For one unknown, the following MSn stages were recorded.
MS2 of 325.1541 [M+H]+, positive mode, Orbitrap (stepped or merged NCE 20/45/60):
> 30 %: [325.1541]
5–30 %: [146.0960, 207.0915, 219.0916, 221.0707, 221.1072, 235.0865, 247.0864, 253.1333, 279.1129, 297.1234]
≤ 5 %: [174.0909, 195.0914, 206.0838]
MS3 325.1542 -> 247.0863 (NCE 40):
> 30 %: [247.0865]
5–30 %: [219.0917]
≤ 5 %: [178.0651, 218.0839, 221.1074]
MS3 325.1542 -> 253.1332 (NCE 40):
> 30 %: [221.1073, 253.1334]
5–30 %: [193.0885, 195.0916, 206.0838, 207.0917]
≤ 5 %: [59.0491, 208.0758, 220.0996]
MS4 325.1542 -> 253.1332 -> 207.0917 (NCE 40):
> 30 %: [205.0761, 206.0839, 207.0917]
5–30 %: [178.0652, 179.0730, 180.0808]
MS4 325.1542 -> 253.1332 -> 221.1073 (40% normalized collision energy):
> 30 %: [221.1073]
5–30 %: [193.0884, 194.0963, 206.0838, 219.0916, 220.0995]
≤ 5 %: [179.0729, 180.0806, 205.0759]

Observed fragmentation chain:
C19H21N2O3+ -(C3H10O2)-> C16H11N2O+
C19H21N2O3+ -(C3H4O2)-> C16H17N2O+ -(C2H6O)-> C14H11N2+
C19H21N2O3+ -(C3H4O2)-> C16H17N2O+ -(CH4O)-> C15H13N2+
{"formula": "C19H20N2O3", "smiles": "CCOC(=O)c1cnc2c(ccc3ccccc32)c1NCCOC"}
